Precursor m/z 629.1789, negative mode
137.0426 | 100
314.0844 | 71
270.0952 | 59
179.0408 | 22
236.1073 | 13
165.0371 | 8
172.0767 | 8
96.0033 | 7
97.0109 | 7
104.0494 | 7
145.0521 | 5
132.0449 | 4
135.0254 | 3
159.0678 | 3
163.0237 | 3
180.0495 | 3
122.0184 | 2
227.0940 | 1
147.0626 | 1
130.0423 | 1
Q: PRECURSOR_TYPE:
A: [2M-H]-
Q: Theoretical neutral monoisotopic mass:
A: 315.0929
Q: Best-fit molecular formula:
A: C17H17NO3S
Q: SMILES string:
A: c1c(CNC(=O)C2CC2c2ccc(C)s2)cccc1C(=O)O
Q: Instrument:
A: Bruker timsTOF Pro 2
Q: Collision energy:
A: 60 eV
Q: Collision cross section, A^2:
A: 260.9
